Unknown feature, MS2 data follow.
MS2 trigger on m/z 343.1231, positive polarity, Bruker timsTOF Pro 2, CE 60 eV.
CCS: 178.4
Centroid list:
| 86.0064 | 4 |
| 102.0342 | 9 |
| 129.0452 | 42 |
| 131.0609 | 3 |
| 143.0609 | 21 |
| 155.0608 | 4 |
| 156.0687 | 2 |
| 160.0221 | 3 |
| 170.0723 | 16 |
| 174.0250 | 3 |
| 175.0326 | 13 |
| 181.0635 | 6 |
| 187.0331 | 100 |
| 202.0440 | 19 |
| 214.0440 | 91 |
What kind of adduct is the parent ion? [M+H]+
Which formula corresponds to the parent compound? C17H18N4O2S
Which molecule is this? N-{[1-(hydroxymethyl)cyclopropyl]methyl}-2-[2-(1,3-thiazol-4-yl)-1H-1,3-benzodiazol-1-yl]acetamide
Report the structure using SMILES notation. O=C(Cn1c(-c2cscn2)nc2ccccc21)NCC1(CO)CC1
